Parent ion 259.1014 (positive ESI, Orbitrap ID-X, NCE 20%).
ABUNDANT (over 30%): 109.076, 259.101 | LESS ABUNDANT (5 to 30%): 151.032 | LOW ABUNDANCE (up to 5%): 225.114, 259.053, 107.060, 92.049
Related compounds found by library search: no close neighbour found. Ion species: [M+H]+. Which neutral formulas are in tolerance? C14H20Cl2 (-0.3 ppm), C7H13F3N4O3 (+0.6 ppm), C13H14N4S (+0.8 ppm), C9H17ClF2N2O2 (-2.1 ppm); 12 CHNOPSFCl formulas within 5 ppm. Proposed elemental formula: C13H14N4S. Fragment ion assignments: 225.114 C13H13N4+; 151.032 C7H7N2S+; 109.076 C6H9N2+. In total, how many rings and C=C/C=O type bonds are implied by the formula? 9. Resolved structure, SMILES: c1cc(N=C(S)Nc2ccc(N)cc2)ccc1N. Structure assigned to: 1,3-bis(4-aminophenyl)thiourea.
